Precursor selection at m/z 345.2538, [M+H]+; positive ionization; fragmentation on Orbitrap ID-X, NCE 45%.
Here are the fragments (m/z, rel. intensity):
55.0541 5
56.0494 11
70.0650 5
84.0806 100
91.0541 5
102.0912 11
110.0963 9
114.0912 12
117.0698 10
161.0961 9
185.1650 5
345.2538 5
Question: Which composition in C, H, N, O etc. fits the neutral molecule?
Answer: C21H32N2O2
Question: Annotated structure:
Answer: COC1CCN(C2CCN(C(=O)CCCCc3ccccc3)CC2)C1
